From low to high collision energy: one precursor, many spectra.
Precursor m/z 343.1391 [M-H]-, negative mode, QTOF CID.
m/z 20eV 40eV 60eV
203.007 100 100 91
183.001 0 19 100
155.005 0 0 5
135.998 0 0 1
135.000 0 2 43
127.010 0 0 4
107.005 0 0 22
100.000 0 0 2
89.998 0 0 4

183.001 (C7HF2N2O2-) becomes the base peak at high energy, while 203.007 (C7H2F3N2O2-) holds that role at low energy.
fragments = 203.007 C7H2F3N2O2-, 183.001 C7HF2N2O2-
formula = C15H19F3N4O2
smiles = CN1CCC2(CC1)CCN2C(=O)Nc1cc(C(F)(F)F)c[nH]c1=O
name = 7-methyl-N-[2-oxo-5-(trifluoromethyl)-1,2-dihydropyridin-3-yl]-1,7-diazaspiro[3.5]nonane-1-carboxamide
